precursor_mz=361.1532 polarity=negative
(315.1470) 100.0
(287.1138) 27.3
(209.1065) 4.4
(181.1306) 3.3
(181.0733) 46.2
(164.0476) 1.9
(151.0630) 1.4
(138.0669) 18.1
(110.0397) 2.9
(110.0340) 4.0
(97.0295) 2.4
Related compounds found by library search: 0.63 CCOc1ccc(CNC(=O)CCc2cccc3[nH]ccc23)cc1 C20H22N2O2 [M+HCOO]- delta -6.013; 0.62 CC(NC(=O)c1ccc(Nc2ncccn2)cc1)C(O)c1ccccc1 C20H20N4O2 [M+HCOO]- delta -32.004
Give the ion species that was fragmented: [M+HCOO]-
Neutral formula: C16H20N4O3
Fragmentation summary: 315.1470 C16H19N4O3-, 287.1138 C14H15N4O3-, 181.0733 C7H9N4O2-, 138.0669 C6H8N3O-
Annotation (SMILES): CCOc1ccccc1CNC(=O)C1CCc2n[nH]c(=O)n2C1
Instrument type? Bruker timsTOF Pro 2
Energy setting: 20/40/60 eV combined
CCS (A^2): 186.8
